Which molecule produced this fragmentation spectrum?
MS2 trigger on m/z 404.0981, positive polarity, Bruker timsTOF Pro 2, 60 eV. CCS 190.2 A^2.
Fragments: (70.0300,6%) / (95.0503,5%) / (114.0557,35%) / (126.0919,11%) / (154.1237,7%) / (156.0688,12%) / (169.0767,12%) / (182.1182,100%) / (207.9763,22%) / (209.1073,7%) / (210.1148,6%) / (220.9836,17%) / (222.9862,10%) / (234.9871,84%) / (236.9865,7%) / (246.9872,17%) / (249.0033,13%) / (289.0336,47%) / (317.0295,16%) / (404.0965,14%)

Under [M+H]+, neutral M equals 404.0981 - 1.0073 = 403.0908 Da.
Elemental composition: C19H22BrN3O2, +3.2 ppm, RDBE 10.
Major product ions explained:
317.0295 C15H14BrN2O+, loss of morpholine (C4H9NO)
289.0336 C14H14BrN2+, loss of C5H9NO2
246.9872 C11H8BrN2+, loss of C8H15NO2
234.9871 C10H8BrN2+, loss of C9H15NO2
207.9763 C9H7BrN+, loss of C10H16N2O2
182.1182 C10H16NO2+, loss of C9H7BrN2
114.0557 C5H8NO2+, loss of C14H15BrN2
Likely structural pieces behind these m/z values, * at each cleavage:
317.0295 *C(=O)C1CCN(c2ccnc3ccc(Br)cc23)CC1
289.0336 *C1CCN(c2ccnc3ccc(Br)cc23)CC1
207.9763 *c1ccnc2ccc(Br)cc12
182.1182 *CCC(CC*)C(=O)N1CCOCC1
Taken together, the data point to O=C(C1CCN(c2ccnc3ccc(Br)cc23)CC1)N1CCOCC1 (C19H22BrN3O2).
Caveat: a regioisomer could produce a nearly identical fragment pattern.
